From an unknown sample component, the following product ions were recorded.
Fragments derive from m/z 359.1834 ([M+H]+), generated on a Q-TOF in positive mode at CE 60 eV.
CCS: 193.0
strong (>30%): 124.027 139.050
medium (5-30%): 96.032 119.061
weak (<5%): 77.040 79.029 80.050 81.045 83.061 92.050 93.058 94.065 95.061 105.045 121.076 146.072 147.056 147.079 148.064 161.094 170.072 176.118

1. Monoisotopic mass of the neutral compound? 358.1753
2. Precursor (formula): C17H23N6O3+
3. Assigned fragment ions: 146.072 C8H8N3+, 139.050 C6H7N2O2+, 121.076 C7H9N2+, 119.061 C7H7N2+, 95.061 C5H7N2+, 94.065 C6H8N+, 81.045 C4H5N2+
4. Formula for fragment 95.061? C5H7N2+
5. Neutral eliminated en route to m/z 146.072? C9H15N3O3
6. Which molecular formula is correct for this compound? C17H22N6O3
7. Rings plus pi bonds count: 10
8. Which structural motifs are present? amide; lactam; methoxy; pyrazole
9. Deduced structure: COc1cc(C(=O)NC2CC(=O)N(C3CC3)C2c2ccnn2C)nn1C
